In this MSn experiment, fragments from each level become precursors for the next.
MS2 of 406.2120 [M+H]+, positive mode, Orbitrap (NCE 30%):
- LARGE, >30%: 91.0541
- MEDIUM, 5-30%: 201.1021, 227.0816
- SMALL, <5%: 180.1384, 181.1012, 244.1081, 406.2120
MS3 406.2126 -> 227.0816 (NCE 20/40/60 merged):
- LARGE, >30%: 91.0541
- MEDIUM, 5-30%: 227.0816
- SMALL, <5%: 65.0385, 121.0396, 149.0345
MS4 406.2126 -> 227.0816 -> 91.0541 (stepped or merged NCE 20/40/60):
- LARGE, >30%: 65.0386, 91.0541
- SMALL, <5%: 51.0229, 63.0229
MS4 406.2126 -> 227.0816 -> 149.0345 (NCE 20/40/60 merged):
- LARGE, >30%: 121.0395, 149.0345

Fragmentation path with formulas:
C24H28N3O3+ -(C11H17NO)-> C13H11N2O2+ -(C6H4N2O2)-> C7H7+
C24H28N3O3+ -(C11H17NO)-> C13H11N2O2+ -(C6H6)-> C7H5N2O2+
Determine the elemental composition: C24H27N3O3
Connectivity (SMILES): CC(C)(COCc1ccccc1)NC(=O)Nc1ccc(=O)n(Cc2ccccc2)c1
